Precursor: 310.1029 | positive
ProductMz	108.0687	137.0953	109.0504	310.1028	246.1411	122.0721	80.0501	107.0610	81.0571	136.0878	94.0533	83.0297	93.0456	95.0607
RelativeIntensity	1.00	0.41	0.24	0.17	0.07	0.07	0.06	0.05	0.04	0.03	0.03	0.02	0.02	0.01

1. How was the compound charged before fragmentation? [M+H]+
2. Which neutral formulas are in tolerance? C11H17F2N3O3S (-0.8 ppm), C14H16FN3O2S (+2.9 ppm), C11H20NO7P (-6.8 ppm); 48 CHNOPSFCl formulas within 10 ppm
3. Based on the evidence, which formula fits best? C14H16FN3O2S
4. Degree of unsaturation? 8
5. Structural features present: sulfonamide, benzene ring, pyridine, aryl fluoride
6. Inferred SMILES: CN(C)c1ncccc1NS(=O)(=O)Cc1ccccc1F
7. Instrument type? Bruker timsTOF Pro 2
8. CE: stepped 20/40/60 eV
9. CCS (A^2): 165.0
